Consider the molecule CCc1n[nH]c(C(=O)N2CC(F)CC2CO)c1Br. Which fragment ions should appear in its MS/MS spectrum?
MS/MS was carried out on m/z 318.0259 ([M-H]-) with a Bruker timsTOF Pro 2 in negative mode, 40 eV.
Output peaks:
<peaks>
  78.9196 = 68
  117.9307 = 22
  172.9723 = 100
  216.9601 = 2
  268.0092 = 11
  298.0218 = 3
</peaks>
CCS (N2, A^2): 162.0
